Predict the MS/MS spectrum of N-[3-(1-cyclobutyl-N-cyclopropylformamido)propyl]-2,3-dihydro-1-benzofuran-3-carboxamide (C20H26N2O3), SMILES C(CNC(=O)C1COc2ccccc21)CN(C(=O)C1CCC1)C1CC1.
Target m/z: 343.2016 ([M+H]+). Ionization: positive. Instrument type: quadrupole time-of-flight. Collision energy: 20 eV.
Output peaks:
343.202	27
261.160	100
243.150	13
204.102	25
180.140	5
98.097	5
Ion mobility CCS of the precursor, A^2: 186.7
